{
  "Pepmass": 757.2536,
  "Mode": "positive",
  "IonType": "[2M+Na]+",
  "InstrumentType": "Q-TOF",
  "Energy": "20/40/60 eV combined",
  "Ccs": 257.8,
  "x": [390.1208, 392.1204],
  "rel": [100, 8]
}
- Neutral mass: 367.1314
- Suggest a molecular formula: C15H21N5O4S
- Top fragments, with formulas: 390.1208 C15H21N5NaO4S+
